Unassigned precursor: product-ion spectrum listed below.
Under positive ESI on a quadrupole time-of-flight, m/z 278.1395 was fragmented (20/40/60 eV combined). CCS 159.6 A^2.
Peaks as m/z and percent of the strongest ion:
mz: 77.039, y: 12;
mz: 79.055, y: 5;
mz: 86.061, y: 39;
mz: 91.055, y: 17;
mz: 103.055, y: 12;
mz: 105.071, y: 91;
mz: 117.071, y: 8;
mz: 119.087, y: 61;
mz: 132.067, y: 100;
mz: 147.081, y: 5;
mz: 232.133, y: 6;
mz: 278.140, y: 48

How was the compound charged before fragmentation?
[M+H]+
Annotated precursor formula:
C15H20NO4+
Annotate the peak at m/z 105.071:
C8H9+
Lost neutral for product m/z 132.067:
C10H10O
Which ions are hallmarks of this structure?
91.055 = benzyl/tropylium, 77.039 = phenyl
Which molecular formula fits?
C15H19NO4
Anyone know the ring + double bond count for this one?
7
Moieties:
carboxylic acid; amide; benzene ring; morpholine
What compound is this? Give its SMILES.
Cc1ccccc1CCC(=O)N1CCOC(C(=O)O)C1
